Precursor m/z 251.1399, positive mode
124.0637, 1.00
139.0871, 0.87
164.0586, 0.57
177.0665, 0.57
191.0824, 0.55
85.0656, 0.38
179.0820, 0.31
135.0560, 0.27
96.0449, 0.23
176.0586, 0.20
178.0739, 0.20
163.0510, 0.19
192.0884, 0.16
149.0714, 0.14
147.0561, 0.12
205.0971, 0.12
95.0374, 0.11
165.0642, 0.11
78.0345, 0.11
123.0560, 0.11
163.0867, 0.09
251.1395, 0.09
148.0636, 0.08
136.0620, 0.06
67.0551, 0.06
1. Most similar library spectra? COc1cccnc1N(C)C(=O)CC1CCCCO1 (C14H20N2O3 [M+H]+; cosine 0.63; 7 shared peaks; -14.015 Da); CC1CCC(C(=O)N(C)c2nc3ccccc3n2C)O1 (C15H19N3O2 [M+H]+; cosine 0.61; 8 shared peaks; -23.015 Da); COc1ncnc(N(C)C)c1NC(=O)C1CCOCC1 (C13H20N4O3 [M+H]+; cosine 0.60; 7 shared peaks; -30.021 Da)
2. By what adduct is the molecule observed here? [M+H]+
3. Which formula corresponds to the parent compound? C13H18N2O3
4. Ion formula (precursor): C13H19N2O3+
5. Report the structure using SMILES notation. c1cnc(N(C)C(=O)C2CCCCO2)c(OC)c1
6. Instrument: Bruker timsTOF Pro 2
7. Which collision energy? 40 eV
